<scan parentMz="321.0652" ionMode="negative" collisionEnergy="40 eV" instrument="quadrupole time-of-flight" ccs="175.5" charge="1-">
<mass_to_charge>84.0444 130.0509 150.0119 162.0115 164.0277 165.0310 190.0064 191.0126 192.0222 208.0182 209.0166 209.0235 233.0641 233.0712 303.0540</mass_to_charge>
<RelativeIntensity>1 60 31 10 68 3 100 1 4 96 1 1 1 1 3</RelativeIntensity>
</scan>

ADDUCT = [M-H]-
NEUTRAL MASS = 322.0720
PRECURSOR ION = C15H14ClN2O4-
FRAGMENTS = 303.0540 C15H12ClN2O3-; 192.0222 C10H7ClNO-; 190.0064 C10H5ClNO-; 164.0277 C9H7ClN-; 162.0115 C9H5ClN-; 150.0119 C8H5ClN-; 130.0509 C5H8NO3-
NEUTRAL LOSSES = H2O (water) to 303.0540
FORMULA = C15H15ClN2O4
RDBE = 9
GROUPS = carboxylic acid; amide; benzene ring; indole; morpholine; aryl chloride
SMILES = c1cn(CC(=O)N2CCOCC2C(=O)O)c2cc(Cl)ccc12
NAME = 4-[2-(6-chloro-1H-indol-1-yl)acetyl]morpholine-3-carboxylic acid
